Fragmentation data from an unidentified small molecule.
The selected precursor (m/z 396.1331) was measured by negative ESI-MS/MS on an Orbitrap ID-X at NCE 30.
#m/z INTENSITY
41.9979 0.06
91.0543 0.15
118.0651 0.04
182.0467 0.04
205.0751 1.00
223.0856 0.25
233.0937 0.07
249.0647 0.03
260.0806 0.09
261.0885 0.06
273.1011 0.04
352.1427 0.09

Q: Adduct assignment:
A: [M-H]-
Q: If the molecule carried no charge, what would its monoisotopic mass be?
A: 397.1426
Q: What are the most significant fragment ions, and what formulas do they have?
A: 352.1427 C23H18N3O-, 261.0885 C16H11N3O-, 260.0806 C16H10N3O-, 91.0543 C7H7-, 41.9979 CNO-
Q: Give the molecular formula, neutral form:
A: C24H19N3O3
Q: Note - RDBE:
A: 17
Q: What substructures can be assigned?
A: carboxylic acid, amide, benzene ring, pyridine
Q: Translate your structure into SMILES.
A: O=C(NC(Cc1ccccc1)C(=O)O)c1cc(-c2ccccn2)nc2ccccc12
